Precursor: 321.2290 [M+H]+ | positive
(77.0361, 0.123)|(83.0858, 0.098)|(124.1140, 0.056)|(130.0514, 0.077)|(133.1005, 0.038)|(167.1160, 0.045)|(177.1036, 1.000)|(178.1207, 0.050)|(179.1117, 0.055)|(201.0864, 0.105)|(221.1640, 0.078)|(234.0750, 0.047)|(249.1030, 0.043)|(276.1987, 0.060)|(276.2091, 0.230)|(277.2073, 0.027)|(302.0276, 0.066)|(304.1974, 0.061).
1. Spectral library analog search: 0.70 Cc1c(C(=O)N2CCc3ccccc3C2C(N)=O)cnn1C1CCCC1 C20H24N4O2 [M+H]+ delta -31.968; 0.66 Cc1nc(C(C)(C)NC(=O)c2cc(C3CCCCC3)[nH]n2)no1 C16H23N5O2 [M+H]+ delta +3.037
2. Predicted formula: C17H28N4O2
3. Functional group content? amide, pyrazole
4. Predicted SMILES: CCC(NC(=O)c1cc(C2CCCCC2)n[nH]1)(C(N)=O)C(C)C
5. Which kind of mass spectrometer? Bruker timsTOF Pro 2
6. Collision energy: stepped 20/40/60 eV
7. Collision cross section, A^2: 280.0
